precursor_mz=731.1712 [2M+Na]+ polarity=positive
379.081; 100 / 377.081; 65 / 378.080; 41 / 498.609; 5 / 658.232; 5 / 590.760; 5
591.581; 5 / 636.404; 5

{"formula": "C15H19ClN4O2S", "instrument": "Bruker timsTOF Pro 2", "collision_energy": "20/40/60 eV combined", "ccs": "248.5"}
